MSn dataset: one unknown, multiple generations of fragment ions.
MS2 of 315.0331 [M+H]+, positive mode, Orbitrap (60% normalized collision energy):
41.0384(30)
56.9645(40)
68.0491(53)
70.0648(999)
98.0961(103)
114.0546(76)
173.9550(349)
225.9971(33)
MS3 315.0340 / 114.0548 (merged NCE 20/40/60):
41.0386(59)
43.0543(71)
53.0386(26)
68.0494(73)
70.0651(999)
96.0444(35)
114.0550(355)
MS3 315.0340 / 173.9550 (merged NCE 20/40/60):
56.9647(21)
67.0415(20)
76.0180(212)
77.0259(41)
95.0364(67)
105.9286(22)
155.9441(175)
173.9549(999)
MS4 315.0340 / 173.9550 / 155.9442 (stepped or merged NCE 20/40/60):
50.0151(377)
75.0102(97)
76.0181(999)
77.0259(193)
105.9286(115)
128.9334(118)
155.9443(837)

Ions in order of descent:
C12H16BrN2O3+, minus C7H8BrNO gives C5H8NO2+
C12H16BrN2O3+, minus C7H11NO2 gives C5H5BrNO+, minus H2O gives C5H3BrN+
{"formula": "C12H15BrN2O3", "smiles": "CCOC(=O)N1CCC(Oc2ccc(Br)cn2)C1"}
